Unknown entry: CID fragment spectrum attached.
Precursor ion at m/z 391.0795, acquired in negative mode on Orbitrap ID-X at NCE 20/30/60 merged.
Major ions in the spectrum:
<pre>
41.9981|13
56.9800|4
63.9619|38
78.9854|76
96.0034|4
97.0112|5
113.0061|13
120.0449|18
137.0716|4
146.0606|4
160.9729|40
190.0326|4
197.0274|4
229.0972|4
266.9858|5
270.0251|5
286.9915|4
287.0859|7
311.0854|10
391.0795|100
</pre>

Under [M-H]-, neutral M equals 391.0795 + 1.0073 = 392.0868 Da.
5 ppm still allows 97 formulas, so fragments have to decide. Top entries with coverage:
C12H19F3N2O7S +0.7 ppm, 92%
C18H20N2O4S2 +0.8 ppm, 97%
C12H26Cl2N4O2S2 -1.7 ppm, 85%
C15H21FN2O5S2 -2.1 ppm, 97%
Rather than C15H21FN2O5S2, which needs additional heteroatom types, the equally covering C18H20N2O4S2 is selected (+0.8 ppm, RDBE 10).
Annotated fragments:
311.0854 C17H15N2O2S-, loss of CH4O2S
287.0859 C15H15N2O2S-, loss of C3H4O2S
270.0251 C11H12NO3S2-, loss of C7H7NO
160.9729 C5H5O2S2-, loss of C13H14N2O2
120.0449 C7H6NO-, loss of C11H13NO3S2
113.0061 C5H5OS-, loss of C13H14N2O3S
78.9854 CH3O2S-, loss of C17H16N2O2S
63.9619 O2S-, loss of C18H19N2O2S
41.9981 CNO-, loss of C17H19NO3S2; cyanate
Candidate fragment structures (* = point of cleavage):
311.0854 *c1csc(C(=O)N2CCC(NC(=O)c3ccccc3)CC2)c1
270.0251 *C1CCN(C(=O)c2cc(S(C)(=O)=O)cs2)CC1
160.9729 *c1cc(S(C)(=O)=O)cs1
120.0449 *NC(=O)c1ccccc1
Answer: C18H20N2O4S2, CS(=O)(=O)c1csc(C(=O)N2CCC(NC(=O)c3ccccc3)CC2)c1
